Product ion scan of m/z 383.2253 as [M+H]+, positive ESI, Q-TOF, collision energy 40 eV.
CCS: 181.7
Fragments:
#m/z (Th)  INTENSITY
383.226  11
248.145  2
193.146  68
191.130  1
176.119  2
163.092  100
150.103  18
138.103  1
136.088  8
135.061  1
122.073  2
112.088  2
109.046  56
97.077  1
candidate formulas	C22H27FN4O (+3.0 ppm), C23H36Cl2 (-3.6 ppm), C17H34O9 (-5.9 ppm), C21H31FO5 (+6.5 ppm); 50 CHNOPSFCl formulas within 10 ppm
formula	C22H27FN4O
fragments	163.092 C11H12F+; 109.046 C7H6F+
diagnostic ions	109.046 = fluorobenzyl
rdbe	11
groups	amide, benzene ring, aryl fluoride
smiles	Cc1ccc(N2CCCN(C(=O)C3(c4cccc(F)c4)CCCC3)CC2)nn1
